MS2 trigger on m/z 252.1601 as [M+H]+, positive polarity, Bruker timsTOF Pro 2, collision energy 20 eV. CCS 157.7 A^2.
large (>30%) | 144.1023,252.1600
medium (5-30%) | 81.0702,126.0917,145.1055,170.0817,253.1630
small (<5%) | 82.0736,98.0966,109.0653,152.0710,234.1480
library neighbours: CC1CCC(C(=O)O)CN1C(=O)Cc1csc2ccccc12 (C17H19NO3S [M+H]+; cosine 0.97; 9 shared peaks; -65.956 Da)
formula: C14H21NO3
fragments: 144.1023 C7H14NO2+, 126.0917 C7H12NO+, 81.0702 C6H9+
groups: carboxylic acid, amide, piperidine
smiles: CC1CCC(C(=O)O)CN1C(=O)C1CC=CCC1
